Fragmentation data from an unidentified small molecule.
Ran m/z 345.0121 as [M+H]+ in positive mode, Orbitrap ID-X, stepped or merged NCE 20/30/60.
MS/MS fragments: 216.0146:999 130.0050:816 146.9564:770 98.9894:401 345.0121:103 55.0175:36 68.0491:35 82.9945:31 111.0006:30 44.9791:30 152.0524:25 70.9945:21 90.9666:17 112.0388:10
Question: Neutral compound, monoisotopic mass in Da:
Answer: 344.0056
Question: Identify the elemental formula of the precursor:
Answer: C13H14ClN2O3S2+
Question: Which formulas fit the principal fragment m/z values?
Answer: 216.0146 C8H10NO2S2+, 146.9564 C4H3O2S2+, 130.0050 C5H5ClNO+, 82.9945 C4H3S+, 68.0491 C4H6N+, 55.0175 C3H3O+
Question: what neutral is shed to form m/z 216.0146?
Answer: C5H4ClNO
Question: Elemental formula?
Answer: C13H13ClN2O3S2
Question: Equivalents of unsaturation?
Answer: 8
Question: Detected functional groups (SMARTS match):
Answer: sulfonamide; pyridine; pyrrolidine; thiophene; aryl chloride
Question: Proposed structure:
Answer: n1ccc(OC2CCN(S(=O)(=O)c3cccs3)C2)c(Cl)c1
